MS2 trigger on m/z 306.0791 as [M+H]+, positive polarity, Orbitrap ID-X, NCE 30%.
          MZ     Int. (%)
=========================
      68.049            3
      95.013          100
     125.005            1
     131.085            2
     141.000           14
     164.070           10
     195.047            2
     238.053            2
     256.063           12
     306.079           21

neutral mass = 305.0722
precursor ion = C15H16NO4S+
fragments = 164.070 C9H10NO2+, 141.000 C6H5O2S+, 95.013 C5H3O2+
formula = C15H15NO4S
rdbe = 9
groups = amide, benzene ring, pyrrolidine, furan
smiles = O=C(c1ccco1)N1CCC(S(=O)(=O)c2ccccc2)C1
